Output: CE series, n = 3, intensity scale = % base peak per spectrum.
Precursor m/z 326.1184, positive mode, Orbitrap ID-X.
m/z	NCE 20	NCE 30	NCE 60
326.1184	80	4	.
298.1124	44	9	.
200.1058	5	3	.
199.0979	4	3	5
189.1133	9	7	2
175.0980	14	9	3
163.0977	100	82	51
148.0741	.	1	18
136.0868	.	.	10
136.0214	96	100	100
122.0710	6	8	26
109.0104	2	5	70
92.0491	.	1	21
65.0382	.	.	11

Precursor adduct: [M+H]+
Molecular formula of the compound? C15H15N7S
Output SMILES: Cc1cc(NCc2cn(-c3cccs3)nn2)n2nc(C)cc2n1
